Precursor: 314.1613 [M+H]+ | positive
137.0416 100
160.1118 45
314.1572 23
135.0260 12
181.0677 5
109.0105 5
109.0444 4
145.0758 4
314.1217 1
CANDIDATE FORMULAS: C8H21ClFN9O (-0.4 ppm), C16H19N5O2 (+0.5 ppm), C10H25Cl2N7 (-2.6 ppm), C13H20FN5O3 (-3.2 ppm); 13 CHNOPSFCl formulas within 5 ppm
FORMULA: C16H19N5O2
FRAGMENTS: 145.0758 C9H9N2+
SMILES: Cc1ccc(N2CC3CN(C(=O)c4cc(C)on4)CC3C2)nn1
INSTRUMENT: Orbitrap ID-X
COLLISION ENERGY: NCE 30%
